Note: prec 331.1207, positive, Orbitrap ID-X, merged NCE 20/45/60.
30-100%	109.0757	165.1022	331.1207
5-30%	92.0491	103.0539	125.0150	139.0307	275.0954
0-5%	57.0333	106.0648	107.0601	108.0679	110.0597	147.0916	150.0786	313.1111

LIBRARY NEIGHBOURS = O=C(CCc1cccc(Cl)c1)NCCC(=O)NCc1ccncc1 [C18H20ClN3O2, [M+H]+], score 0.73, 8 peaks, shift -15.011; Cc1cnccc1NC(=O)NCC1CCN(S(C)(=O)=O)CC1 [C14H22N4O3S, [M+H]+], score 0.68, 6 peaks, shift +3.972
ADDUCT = [M+H]+
NEUTRAL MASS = 330.1135
FORMULA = C18H19ClN2O2
NAME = 3-(2-chlorophenyl)-N-[4-(propionylamino)phenyl]propanamide
SMILES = CCC(=O)Nc1ccc(NC(=O)CCc2ccccc2Cl)cc1
